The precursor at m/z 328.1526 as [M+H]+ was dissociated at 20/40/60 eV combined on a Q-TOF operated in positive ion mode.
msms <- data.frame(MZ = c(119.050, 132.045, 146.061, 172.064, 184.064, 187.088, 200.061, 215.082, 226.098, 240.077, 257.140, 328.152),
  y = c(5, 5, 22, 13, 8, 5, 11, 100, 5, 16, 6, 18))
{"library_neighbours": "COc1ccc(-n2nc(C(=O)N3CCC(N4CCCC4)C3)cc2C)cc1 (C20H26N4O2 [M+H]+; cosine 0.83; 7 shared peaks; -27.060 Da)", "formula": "C15H17N7O2", "smiles": "COc1ccc(-n2nc(C(=O)NCc3nnn(C)n3)cc2C)cc1"}
